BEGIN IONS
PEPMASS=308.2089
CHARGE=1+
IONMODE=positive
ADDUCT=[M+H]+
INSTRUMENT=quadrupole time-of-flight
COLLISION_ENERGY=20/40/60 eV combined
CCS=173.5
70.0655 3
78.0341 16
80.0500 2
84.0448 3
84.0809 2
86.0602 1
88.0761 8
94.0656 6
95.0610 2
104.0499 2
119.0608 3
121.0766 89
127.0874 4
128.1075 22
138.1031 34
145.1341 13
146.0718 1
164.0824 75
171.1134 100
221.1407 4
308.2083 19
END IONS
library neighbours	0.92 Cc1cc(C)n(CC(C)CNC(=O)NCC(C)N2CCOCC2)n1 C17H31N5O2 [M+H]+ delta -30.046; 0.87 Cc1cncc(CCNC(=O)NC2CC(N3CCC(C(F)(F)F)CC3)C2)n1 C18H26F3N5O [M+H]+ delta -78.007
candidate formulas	C12H26FN5O3 (-1.1 ppm), C15H25N5O2 (+2.6 ppm), C15H33NOS2 (+4.1 ppm), C14H29NO6 (+7.0 ppm), C12H29N5O2S (-8.4 ppm); 9 CHNOPSFCl formulas within 10 ppm
formula	C15H25N5O2
fragments	171.1134 C8H15N2O2+; 164.0824 C8H10N3O+; 145.1341 C7H17N2O+; 138.1031 C7H12N3+; 128.1075 C7H14NO+; 121.0766 C7H9N2+; 88.0761 C4H10NO+; 78.0341 C5H4N+
rdbe	6
smiles	O1CCN(C(C)CNC(=O)NCCNc2ccccn2)CC1
